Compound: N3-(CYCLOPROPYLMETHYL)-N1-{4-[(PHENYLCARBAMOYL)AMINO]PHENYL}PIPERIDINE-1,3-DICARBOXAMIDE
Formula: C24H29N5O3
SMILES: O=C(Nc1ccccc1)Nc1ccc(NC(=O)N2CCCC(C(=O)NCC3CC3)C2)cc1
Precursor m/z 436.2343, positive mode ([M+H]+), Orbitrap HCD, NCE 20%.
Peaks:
436.2334 (13), 365.1601 (2), 209.1283 (100), 183.1492 (3), 155.0813 (13), 55.0542 (7)
